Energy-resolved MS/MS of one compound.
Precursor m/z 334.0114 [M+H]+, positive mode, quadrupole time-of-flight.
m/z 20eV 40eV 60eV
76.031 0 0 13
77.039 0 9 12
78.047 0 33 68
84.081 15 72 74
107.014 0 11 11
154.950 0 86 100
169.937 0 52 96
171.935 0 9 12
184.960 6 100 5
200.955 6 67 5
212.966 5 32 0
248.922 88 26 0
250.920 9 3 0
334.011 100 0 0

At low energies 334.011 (C12H17BrNO3S+) dominates the spectrum; 154.950 (C6H4Br+) does so at high energies.
Q: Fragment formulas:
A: 248.922 C7H6BrO3S+, 184.960 C7H6BrO+, 169.937 C6H3BrO+, 154.950 C6H4Br+, 84.081 C5H10N+, 78.047 C6H6+, 77.039 C6H5+, 76.031 C6H4+
Q: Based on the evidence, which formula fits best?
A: C12H16BrNO3S
Q: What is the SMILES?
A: COc1cc(S(=O)(=O)N2CCCCC2)ccc1Br
Q: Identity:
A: 1-(4-bromo-3-methoxybenzenesulfonyl)piperidine
